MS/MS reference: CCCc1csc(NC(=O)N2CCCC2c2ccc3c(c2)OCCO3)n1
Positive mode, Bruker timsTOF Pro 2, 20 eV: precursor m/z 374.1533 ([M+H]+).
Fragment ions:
strong (>30%): 206.118 [C12H16NO2+] 374.154 [C19H24N3O3S+]
medium (5-30%): 169.043 [C7H9N2OS+] 189.091 [C12H13O2+] 143.064 [C6H11N2S+] 163.039 232.097 [C13H14NO3+]
Ion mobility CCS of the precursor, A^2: 190.2
